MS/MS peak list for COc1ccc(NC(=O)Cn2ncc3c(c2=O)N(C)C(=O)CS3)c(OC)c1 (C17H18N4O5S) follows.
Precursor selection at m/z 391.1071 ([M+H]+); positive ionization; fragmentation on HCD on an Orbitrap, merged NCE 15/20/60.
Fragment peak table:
strong (>30%): 182.0153 238.0282 [C9H8N3O3S+]
medium (5-30%): 210.0341 228.0447
weak (<5%): 136.0511 [C6H6N3O+] 154.0201 [C6H6N2OS+] 154.0440 [C6H8N3S+]
